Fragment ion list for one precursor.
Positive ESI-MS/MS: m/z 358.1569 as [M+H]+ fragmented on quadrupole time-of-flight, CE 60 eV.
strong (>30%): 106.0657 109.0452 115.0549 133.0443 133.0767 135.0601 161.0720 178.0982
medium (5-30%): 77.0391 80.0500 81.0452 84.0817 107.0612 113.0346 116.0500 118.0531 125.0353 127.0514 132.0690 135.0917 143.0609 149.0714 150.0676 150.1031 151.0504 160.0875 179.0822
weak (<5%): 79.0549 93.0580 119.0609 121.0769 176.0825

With [M+H]+ as the ion type, we get M = 358.1569 - 1.0073 = 357.1496.
Elemental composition C19H20FN3O3 (+2.1 ppm, RDBE 11), picked from 68 formulas within 10 ppm.
Candidate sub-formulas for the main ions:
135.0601 C9H8F+, loss of C10H13N3O3
133.0443 C9H6F+, loss of C10H15N3O3
109.0452 C7H6F+, loss of C12H15N3O3; fluorobenzyl
106.0657 C7H8N+, loss of C12H13FN2O3
84.0817 C5H10N+, loss of C14H11FN2O3; tetrahydropyridinium (piperidine type)
Likely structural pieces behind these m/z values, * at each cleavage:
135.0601 *CC=Cc1cccc(F)c1
133.0443 *CC=Cc1cccc(F)c1
84.0817 *C1CCCCN1*
Annotation: O=C(O)c1cn[nH]c1C1CCCCN1C(=O)CC=Cc1cccc(F)c1, C19H20FN3O3
